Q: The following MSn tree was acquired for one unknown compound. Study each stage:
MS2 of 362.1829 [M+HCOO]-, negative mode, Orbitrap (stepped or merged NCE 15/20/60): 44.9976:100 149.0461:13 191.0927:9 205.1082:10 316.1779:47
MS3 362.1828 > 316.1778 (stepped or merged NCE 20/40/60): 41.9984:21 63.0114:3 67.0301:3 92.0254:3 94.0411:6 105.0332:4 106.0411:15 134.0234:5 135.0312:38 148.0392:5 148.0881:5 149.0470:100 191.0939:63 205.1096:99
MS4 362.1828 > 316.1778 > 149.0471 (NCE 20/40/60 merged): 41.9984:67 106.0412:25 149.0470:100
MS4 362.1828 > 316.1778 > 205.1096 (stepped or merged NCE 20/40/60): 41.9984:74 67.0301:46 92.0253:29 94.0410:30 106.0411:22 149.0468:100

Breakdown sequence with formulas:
C17H24N5O4- -(CH2O2)-> C16H22N5O2- -(C10H17NO)-> C6H5N4O-
C17H24N5O4- -(CH2O2)-> C16H22N5O2- -(C6H9NO)-> C10H13N4O-
Molecular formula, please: C16H23N5O2. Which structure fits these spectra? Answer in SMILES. CC(C)(C)n1ncc2c(=O)n(CC(=O)NC3CCCC3)cnc21.
